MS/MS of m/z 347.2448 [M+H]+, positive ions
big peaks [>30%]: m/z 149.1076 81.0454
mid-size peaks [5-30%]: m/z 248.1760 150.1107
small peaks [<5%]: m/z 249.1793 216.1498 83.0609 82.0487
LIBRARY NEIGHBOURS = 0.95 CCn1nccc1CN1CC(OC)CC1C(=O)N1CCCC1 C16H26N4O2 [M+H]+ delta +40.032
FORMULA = C19H30N4O2
SMILES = COC1CC(C(=O)N2CCCC2)N(Cc2ccn(C3CCCC3)n2)C1
INSTRUMENT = Bruker timsTOF Pro 2
COLLISION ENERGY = 40 eV
CCS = 186.0
